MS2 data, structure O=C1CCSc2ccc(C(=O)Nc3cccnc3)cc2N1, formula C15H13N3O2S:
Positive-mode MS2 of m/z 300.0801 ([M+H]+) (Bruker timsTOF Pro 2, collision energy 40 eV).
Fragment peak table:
strong (>30%): 206.0277
medium (5-30%): 95.0613 96.0449 121.0403 122.0063 136.0224 150.0378 151.0091 151.0221 152.0168 178.0329 208.0256 246.0709 300.0808
weak (<5%): 117.0578 124.0218 150.0000 164.0163 177.9960
